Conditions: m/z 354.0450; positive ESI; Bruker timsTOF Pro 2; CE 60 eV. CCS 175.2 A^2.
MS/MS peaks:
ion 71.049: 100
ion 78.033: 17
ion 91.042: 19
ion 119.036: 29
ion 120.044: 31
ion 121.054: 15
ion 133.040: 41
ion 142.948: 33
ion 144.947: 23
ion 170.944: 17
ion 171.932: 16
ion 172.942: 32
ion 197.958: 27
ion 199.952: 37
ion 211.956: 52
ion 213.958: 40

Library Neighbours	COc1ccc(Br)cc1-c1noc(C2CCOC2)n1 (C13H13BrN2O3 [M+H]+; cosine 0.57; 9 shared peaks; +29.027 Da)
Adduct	[M+H]+
Neutral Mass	353.0375
Formula	C14H16BrN3O3
Fragments	211.956 C7H5BrN2O+, 170.944 C6H4BrO+, 142.948 C5H4Br+, 133.040 C7H5N2O+, 71.049 C4H7O+
Smiles	COc1ccc(Br)cc1-c1noc(C2OCCC2CN)n1
